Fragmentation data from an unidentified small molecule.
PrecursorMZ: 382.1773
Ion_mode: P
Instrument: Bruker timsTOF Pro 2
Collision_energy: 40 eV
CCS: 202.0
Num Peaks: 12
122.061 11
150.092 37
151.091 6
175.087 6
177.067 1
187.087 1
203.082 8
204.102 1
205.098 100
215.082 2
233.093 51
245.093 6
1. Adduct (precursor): [M+H]+
2. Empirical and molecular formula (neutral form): C21H23N3O4
3. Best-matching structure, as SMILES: CCOc1ccc(N2CC(C(=O)Nc3cnc4c(c3)COCC4)CC2=O)cc1
4. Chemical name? 1-(4-ethoxyphenyl)-5-oxo-N-{5H,7H,8H-pyrano[4,3-b]pyridin-3-yl}pyrrolidine-3-carboxamide
